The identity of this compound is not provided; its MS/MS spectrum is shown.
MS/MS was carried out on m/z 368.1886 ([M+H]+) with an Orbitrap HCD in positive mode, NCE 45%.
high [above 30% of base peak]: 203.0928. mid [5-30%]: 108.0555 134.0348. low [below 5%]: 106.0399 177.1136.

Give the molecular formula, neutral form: C20H22FN5O
SMILES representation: CC(C)c1nnc2ccc(NC(=O)NC3CC(c4cccc(F)c4)C3)cn12
